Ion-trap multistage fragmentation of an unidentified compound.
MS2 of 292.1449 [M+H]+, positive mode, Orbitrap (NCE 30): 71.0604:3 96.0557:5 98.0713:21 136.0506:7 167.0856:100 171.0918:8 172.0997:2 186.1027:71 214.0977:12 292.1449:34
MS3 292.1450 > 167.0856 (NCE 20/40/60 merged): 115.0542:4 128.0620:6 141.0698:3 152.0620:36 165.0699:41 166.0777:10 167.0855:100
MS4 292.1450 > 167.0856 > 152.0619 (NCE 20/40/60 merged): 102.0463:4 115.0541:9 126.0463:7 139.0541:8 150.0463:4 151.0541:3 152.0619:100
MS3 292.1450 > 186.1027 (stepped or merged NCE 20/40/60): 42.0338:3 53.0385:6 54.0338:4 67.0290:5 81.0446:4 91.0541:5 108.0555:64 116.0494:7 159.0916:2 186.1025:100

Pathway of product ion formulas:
C18H18N3O+ -(C5H7N3O)-> C13H11+ -(CH3)-> C12H8+
C18H18N3O+ -(C7H6O)-> C11H12N3+
Q: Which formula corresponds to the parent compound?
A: C18H17N3O
Q: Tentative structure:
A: Cn1cc(NC(=O)C(c2ccccc2)c2ccccc2)cn1
